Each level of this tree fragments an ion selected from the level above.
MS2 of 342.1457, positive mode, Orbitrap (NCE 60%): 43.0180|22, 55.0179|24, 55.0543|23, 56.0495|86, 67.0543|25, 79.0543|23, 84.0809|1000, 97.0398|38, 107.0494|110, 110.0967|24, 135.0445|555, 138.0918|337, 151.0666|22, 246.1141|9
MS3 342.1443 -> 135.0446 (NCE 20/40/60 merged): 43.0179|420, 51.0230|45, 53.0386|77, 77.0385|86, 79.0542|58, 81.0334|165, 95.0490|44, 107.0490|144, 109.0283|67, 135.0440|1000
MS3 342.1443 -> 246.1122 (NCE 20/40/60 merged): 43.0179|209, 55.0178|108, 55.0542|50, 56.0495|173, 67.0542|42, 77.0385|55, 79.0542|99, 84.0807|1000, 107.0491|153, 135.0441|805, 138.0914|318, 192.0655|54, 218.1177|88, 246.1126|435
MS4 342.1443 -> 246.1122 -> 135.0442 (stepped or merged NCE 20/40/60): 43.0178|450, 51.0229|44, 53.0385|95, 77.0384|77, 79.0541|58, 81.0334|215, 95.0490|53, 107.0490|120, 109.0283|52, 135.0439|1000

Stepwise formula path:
C18H20N3O4+ -(C10H13N3O2)-> C8H7O2+
C18H20N3O4+ -(C4H4N2O)-> C14H16NO3+ -(C6H9NO)-> C8H7O2+
Adduct: [M+H]+
Formula: C18H19N3O4
Smiles: O=C(C1COc2ccccc2O1)N1CCCC(Oc2cnccn2)C1
